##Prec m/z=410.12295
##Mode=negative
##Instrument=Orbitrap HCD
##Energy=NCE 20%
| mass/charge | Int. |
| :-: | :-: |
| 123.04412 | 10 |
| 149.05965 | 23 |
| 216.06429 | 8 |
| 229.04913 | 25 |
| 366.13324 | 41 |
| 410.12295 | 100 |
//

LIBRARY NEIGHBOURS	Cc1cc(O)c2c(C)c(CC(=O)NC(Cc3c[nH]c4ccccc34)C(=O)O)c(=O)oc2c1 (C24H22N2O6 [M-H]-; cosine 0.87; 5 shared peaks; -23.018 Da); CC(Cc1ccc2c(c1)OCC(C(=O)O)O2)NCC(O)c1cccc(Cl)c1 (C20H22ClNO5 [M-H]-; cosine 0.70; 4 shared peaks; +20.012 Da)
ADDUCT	[M-H]-
NEUTRAL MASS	411.1318
CANDIDATE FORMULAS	C18H22F5NO2S (+2.6 ppm), C22H21NO7 (-3.8 ppm), C12H25ClF3N5O3S (-4.0 ppm), C17H18N9O2P (-4.6 ppm); 80 CHNOPSFCl formulas within 5 ppm
FORMULA	C22H21NO7
PRECURSOR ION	C22H20NO7-
SMILES	c1(C)c(CC(=O)NC(Cc2ccc(O)cc2)C(=O)O)c(=O)oc2cc(C)cc(O)c12
NAME	EiM07-29502
